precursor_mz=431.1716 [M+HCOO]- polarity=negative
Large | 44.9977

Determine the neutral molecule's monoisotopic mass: 386.1729
Formula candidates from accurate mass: C22H26O6 (+1.2 ppm), C15H32ClFN4S2 (-1.8 ppm), C17H33Cl2FN2S (+2.2 ppm), C20H31FO2S2 (-4.0 ppm); 49 CHNOPSFCl formulas within 5 ppm
Elemental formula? C22H26O6
Chemical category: Organoheterocyclic compounds / Isocoumarans
Candidate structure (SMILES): CCc1ccc(Cc2ccc3c(c2)C2(OC3)OC(CO)C(O)C(O)C2O)cc1
Compound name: Tofogliflozin
Instrument: Orbitrap ID-X
CE: NCE 60%
